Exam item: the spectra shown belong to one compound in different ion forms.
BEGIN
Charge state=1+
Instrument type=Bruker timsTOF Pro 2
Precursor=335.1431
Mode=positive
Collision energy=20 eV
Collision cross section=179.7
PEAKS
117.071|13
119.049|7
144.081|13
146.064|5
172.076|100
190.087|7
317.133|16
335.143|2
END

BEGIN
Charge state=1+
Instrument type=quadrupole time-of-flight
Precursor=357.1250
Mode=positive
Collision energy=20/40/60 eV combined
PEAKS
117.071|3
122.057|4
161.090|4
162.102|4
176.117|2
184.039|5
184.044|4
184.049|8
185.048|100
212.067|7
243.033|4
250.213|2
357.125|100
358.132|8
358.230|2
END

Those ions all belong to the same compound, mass 334.1358 from 335.1431 as [M+H]+, 334.1358 from 357.1250 as [M+Na]+.
FORMULA	C17H22N2O3S
FRAGMENTS	from the [M+Na]+ precursor, 243.033 C11H10NNaO2S+; 185.048 C6H12NNaO2S+; 122.057 C5H9NNaO+
SMILES	Cc1ccc(-c2nc(CS(=O)CC(=O)NCC(C)C)co2)cc1
